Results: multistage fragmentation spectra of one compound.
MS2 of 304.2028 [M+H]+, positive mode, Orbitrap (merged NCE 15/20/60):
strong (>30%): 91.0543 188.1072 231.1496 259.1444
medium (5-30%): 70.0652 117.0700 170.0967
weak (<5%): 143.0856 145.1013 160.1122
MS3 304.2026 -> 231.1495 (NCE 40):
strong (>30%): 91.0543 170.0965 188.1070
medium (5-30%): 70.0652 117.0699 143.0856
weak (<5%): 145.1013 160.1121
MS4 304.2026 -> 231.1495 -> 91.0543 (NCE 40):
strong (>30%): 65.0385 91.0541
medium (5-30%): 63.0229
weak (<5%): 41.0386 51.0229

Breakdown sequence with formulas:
C17H26N3O2+ -(C3H7NO)-> C14H19N2O+ -(C7H12N2O)-> C7H7+
Based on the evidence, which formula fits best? C17H25N3O2
Connectivity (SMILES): CC(NC(=O)N1CCCC1Cc1ccccc1)C(=O)N(C)C
